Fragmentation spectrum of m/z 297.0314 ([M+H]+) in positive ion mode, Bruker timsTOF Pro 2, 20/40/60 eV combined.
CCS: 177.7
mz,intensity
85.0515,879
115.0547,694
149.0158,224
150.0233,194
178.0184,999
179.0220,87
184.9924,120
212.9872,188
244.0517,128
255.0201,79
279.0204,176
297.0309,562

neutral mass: 296.0232
precursor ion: C12H11Cl2N4O+
fragments: 149.0158 C9H6Cl+, 115.0547 C9H7+, 85.0515 C2H5N4+
formula: C12H10Cl2N4O
rdbe: 9
groups: amide; benzene ring; aryl chloride
smiles: O=C(Nc1nnc[nH]1)C1CC1c1ccc(Cl)c(Cl)c1
